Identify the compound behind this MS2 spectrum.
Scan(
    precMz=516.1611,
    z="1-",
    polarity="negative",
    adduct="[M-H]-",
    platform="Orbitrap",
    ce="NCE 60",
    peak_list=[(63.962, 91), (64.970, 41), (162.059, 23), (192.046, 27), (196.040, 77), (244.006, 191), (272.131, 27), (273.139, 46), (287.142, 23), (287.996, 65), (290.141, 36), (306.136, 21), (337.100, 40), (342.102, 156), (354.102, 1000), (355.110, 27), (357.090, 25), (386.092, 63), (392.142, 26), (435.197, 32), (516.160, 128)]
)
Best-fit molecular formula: C25H31N3O5S2. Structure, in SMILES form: c12cc(S(=O)(=O)NC3CCCCC3)ccc1-c1ccc(S(=O)(=O)NC3CCCCC3)cc1C2=NO. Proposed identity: FIN56.
